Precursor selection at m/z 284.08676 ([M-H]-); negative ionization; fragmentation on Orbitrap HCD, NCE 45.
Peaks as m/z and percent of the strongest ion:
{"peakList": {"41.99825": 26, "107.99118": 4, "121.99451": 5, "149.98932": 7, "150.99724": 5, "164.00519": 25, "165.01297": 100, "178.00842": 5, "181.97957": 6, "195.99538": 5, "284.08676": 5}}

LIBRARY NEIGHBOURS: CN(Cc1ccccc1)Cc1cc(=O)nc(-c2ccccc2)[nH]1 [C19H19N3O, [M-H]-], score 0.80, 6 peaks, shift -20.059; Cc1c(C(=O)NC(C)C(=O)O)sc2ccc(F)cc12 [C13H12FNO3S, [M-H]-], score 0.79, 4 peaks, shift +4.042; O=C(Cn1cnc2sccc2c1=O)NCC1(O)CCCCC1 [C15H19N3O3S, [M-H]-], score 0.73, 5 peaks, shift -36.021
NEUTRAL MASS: 285.0936
FORMULA: C15H15N3OS
FRAGMENTS: 165.01297 C7H5N2OS-, 164.00519 C7H4N2OS-, 41.99825 CNO-
DIAGNOSTIC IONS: 41.99825 = cyanate
SMILES: CC(NCc1nc(=O)c2sccc2[nH]1)c1ccccc1
